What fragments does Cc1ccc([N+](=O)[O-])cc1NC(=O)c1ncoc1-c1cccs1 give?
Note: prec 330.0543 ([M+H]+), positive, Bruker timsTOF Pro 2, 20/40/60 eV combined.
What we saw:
productMz = np.array([94.995,110.990,122.006,122.990,124.002,150.001,177.996,179.993])
relInt = np.array([0.13,0.20,0.71,0.03,0.04,0.22,1.00,0.05])
CCS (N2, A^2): 173.9
